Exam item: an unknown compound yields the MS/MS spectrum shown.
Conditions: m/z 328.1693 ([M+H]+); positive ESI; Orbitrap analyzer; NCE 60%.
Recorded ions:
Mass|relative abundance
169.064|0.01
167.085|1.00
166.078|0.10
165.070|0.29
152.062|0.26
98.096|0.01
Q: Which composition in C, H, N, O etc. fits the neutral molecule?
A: C23H21NO
Q: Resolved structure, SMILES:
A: c1ccccc1C(NC(=O)C1CC1c1ccccc1)c1ccccc1
